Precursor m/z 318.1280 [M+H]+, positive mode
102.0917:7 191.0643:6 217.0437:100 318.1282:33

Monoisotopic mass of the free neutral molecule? 317.1198. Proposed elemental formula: C16H19N3O2S. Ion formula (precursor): C16H20N3O2S+. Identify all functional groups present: alcohol; urea; pyridine; thiophene. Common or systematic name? 3-cyclopropyl-3-(2-hydroxyethyl)-1-[2-(5-methylthiophen-3-yl)pyridin-3-yl]urea. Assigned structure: Cc1cc(-c2ncccc2NC(=O)N(CCO)C2CC2)cs1. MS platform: Bruker timsTOF Pro 2. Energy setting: 20 eV. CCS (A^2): 174.0.
